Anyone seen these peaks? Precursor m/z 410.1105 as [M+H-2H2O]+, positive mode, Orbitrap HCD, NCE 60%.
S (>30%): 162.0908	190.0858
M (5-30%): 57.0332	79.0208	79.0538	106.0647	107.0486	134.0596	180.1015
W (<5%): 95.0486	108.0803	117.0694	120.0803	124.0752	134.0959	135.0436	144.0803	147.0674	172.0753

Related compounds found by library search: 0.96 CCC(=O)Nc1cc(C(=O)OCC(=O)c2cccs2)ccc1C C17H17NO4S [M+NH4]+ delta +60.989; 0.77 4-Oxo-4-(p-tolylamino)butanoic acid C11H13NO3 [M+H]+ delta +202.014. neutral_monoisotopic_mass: 445.1242. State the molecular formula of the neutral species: C20H23N5O3S2. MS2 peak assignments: 106.0647 C7H8N+. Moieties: sulfonamide, pyridine, piperazine, thiophene. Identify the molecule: 1-{[4-(5-CYCLOPENTYL-1,2,4-OXADIAZOL-3-YL)THIOPHEN-2-YL]SULFONYL}-4-(PYRIDIN-2-YL)PIPERAZINE. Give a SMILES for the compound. O=S(=O)(c1cc(-c2noc(C3CCCC3)n2)cs1)N1CCN(c2ccccn2)CC1.
